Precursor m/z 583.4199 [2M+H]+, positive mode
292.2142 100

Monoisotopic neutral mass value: 291.2059
Which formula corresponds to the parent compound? C15H25N5O
Assign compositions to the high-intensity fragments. 292.2142 C15H26N5O+
MS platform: Bruker timsTOF Pro 2
Energy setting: 20 eV
CCS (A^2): 233.2
